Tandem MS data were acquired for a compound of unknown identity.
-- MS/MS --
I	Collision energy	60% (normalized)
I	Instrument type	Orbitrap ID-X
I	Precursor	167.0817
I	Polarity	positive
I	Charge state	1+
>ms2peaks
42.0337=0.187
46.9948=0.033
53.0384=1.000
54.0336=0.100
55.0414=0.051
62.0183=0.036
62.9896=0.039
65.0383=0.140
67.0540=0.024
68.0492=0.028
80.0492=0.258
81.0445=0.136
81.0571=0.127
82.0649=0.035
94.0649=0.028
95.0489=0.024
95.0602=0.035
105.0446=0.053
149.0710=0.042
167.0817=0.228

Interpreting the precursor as [M+H]+ gives M = 167.0817 - 1.0073, i.e. 166.0744 Da.
Nothing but C8H10N2O2 fits inside 5 ppm (+1.2 ppm off, RDBE 5).
Assigned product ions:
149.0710 C8H9N2O+, loss of water (H2O)
105.0446 C6H5N2+, loss of C2H6O2
95.0602 C5H7N2+, loss of C3H4O2
81.0445 C4H5N2+, loss of C4H6O2
Pieces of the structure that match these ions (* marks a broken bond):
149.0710 *C(=O)c1cc(C2CC2)n(C)n1
105.0446 *c1cc(C2CC2)n(*)n1
81.0445 *c1cc(*)n(C)n1
Result: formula C8H10N2O2, SMILES Cn1nc(C(=O)O)cc1C1CC1
